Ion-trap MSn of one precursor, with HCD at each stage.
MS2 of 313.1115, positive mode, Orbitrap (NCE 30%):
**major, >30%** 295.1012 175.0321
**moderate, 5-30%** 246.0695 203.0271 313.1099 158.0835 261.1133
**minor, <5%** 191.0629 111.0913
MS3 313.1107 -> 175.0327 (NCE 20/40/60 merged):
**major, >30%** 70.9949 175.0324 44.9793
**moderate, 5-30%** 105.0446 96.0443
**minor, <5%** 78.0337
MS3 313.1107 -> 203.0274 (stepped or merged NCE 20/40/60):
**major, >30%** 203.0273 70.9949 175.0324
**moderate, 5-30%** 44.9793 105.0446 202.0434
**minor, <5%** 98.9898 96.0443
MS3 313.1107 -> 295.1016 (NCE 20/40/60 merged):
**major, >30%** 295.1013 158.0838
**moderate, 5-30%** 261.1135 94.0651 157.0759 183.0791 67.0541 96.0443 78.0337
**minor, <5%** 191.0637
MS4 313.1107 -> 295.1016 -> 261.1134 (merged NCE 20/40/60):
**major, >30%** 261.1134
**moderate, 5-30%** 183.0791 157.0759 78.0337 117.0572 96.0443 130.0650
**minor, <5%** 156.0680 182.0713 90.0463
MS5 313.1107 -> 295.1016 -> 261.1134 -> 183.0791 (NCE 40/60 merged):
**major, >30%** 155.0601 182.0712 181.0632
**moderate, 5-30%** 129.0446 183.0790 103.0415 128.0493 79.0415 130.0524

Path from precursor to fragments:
C16H17N4OS+ -(C7H10N2O)-> C9H7N2S+
C16H17N4OS+ -(C6H10N2)-> C10H7N2OS+
C16H17N4OS+ -(H2O)-> C16H15N4S+ -(H2S)-> C16H13N4+
adduct	[M+H]+
formula	C16H16N4OS
smiles	O=C(Cc1csc(-c2ccccn2)n1)NCCn1cccc1
